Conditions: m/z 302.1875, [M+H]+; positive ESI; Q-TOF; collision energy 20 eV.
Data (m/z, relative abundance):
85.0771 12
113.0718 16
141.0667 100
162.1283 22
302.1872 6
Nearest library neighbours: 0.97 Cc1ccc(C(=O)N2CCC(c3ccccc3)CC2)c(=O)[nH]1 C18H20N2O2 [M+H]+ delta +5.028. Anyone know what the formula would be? C17H23N3O2. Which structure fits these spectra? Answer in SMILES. Cc1ccccc1C1CCCN1C(=O)CN1CCNCC1=O.
